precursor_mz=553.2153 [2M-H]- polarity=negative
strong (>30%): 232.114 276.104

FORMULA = C15H16FNO3
SMILES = O=C(O)Cc1ccc(NC(=O)C2CC=CCC2)cc1F
INSTRUMENT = Bruker timsTOF Pro 2
COLLISION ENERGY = 20 eV
CCS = 231.0
